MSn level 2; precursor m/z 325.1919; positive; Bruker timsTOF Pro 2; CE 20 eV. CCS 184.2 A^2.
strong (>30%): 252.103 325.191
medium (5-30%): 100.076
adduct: [M+H]+
candidate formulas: C14H30Cl2N4 (-0.4 ppm), C20H24N2O2 (+2.6 ppm), C10H22F2N8O2 (+3.8 ppm), C12H29ClN6S (-5.2 ppm), C14H29ClN2O4 (+9.4 ppm); 28 CHNOPSFCl formulas within 10 ppm
formula: C20H24N2O2
precursor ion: C20H25N2O2+
rdbe: 10
groups: amide, aniline nitrogen, benzene ring
smiles: CCN(CC)C(=O)c1ccc(NCC2Cc3ccccc3O2)cc1
